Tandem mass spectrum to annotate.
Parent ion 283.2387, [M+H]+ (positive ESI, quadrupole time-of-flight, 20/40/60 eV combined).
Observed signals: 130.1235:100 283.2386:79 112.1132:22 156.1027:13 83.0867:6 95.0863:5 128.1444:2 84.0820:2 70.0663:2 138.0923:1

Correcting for [M+H]+, the parent compound comes out at 283.2387 - 1.0073 = 282.2314 Da.
10 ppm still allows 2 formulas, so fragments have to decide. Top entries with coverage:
C16H30N2O2 +2.5 ppm, 100%
C9H27FN8O +7.9 ppm, 67%
C16H30N2O2 explains m/z 156.1027 as C8H14NO2+, a fragment for which C9H27FN8O has no subformula.
Fragment-based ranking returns C16H30N2O2; error = +2.5 ppm, RDBE = 3.
MS2 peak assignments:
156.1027 C8H14NO2+, loss of C8H17N
130.1235 C7H16NO+, loss of C9H15NO
112.1132 C7H14N+, loss of C9H17NO2
95.0863 C7H11+, loss of C9H20N2O2
83.0867 C6H11+, loss of C10H20N2O2
Explained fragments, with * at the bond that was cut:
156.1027 *C(=O)N1CCCC(CO)CC1
130.1235 *N1CCCC(CO)CC1
112.1132 *CC1CCCN(*)CC1
95.0863 *C1CCCCCC1
It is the C16H30N2O2 compound drawn as O=C(NCC1CCCCCC1)N1CCCC(CO)CC1.
